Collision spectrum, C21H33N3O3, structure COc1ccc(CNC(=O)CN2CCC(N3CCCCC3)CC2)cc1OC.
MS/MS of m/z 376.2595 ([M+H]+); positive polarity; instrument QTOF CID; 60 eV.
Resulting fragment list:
90.0467, 3 C7H6+; 91.0543, 5 C7H7+; 106.0417, 2; 107.0496, 17 C7H7O+; 135.0448, 5 C8H7O2+; 136.0521, 4; 151.0762, 100 C9H11O2+
Ion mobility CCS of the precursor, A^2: 191.8
